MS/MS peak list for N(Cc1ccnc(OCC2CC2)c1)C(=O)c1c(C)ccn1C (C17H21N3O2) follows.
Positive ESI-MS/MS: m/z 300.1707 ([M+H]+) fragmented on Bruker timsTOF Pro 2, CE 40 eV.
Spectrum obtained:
strong (>30%): 96.0817 122.0608
medium (5-30%): 151.0509 81.0583 80.0511 108.0817
weak (<5%): 94.0661 108.0451 133.0407
Collision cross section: 175.3
